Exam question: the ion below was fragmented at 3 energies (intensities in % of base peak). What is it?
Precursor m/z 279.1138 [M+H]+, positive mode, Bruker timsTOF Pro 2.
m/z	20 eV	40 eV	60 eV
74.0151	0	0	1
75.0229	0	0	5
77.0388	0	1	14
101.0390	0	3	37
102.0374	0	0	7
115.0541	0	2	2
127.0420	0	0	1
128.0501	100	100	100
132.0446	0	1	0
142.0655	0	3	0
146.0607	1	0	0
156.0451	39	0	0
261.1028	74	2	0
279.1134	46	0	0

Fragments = 261.1028 C17H13N2O+, 156.0451 C10H6NO+, 128.0501 C9H6N+, 77.0388 C6H5+
Formula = C17H14N2O2
Smiles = COc1ccccc1NC(=O)c1nccc2ccccc12
